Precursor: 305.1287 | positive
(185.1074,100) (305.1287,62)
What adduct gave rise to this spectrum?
[M+H]+
Monoisotopic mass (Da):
304.1212
Assigned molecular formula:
C19H16N2O2
What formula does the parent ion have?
C19H17N2O2+
Assigned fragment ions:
185.1074 C12H13N2+
Give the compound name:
2-hydroxy-N-[4-(pyridin-4-ylmethyl)phenyl]benzamide
SMILES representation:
N(C(=O)c1ccccc1O)c1ccc(Cc2ccncc2)cc1
MS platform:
Orbitrap ID-X
Energy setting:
NCE 20
